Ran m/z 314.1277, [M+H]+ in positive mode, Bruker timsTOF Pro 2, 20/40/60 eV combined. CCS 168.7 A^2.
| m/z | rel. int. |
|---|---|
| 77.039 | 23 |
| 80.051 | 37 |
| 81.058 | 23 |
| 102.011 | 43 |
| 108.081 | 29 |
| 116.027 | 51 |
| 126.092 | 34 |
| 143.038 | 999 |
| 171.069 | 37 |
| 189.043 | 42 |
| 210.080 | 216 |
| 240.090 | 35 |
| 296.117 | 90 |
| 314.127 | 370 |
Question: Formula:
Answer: C14H20ClN3O3
Question: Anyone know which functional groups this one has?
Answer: carboxylic acid, amide, pyrazole, aryl chloride
Question: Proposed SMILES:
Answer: Cc1nn(CC(=O)N(CC(C)C(=O)O)C2CC2)c(C)c1Cl
